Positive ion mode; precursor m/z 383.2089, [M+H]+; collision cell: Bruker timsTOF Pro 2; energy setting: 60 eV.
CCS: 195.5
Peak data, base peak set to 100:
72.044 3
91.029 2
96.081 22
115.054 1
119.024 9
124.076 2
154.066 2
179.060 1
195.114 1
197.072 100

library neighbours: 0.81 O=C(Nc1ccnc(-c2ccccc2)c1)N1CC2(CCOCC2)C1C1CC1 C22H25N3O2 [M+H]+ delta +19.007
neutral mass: 382.2005
candidate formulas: C18H35FO3S2 (+1.2 ppm), C21H26N4O3 (+3.0 ppm), C18H30N4O3S (-5.9 ppm), C18H28ClFN6 (-8.3 ppm); 58 CHNOPSFCl formulas within 10 ppm
formula: C21H26N4O3
smiles: CN(C)C(=O)CC1(O)CCCN(C(=O)Nc2ccnc(-c3ccccc3)c2)C1
